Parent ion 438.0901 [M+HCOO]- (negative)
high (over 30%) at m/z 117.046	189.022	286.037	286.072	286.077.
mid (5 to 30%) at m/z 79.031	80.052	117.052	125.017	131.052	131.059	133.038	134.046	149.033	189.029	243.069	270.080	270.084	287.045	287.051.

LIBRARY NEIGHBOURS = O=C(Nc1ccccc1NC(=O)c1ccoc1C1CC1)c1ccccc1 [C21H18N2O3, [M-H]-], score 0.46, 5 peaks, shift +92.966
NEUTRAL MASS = 393.0914
FORMULA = C18H20ClN3O3S
PRECURSOR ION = C19H21ClN3O5S-
RDBE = 10
SMILES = COC(=O)C1(NC(=O)c2cnn(Cc3ccccc3Cl)c2)CCSCC1
INSTRUMENT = Bruker timsTOF Pro 2
COLLISION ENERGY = 60 eV
CCS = 202.2
